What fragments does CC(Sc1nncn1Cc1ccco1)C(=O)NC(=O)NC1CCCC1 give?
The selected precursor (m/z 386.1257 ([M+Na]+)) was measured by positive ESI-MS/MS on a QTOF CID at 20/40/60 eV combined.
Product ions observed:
| n | peak_mz | Int. (%) |
| :--- | :--- | :--- |
| 1 | 81.0333 | 100 |
| 2 | 176.9976 | 25 |
| 3 | 225.1016 | 3 |
| 4 | 236.0482 | 22 |
| 5 | 237.0685 | 3 |
| 6 | 258.0316 | 77 |
| 7 | 260.0252 | 4 |
| 8 | 275.0576 | 10 |
| 9 | 301.0372 | 76 |
| 10 | 303.0349 | 4 |
| 11 | 386.1268 | 43 |
Collision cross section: 194.5
